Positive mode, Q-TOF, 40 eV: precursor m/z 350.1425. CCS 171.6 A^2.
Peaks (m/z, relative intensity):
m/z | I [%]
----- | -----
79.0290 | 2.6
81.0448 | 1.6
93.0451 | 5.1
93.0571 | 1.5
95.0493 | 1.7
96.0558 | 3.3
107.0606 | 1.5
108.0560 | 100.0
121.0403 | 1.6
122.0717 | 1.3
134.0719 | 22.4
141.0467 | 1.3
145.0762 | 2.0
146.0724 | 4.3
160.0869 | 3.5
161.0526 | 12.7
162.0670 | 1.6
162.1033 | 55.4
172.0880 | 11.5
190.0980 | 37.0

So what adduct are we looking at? [M+H]+
Empirical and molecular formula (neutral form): C16H17F2N5O2
SMILES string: O=C(Nc1ncccc1OC(F)F)C1CCN(c2cnccn2)CC1
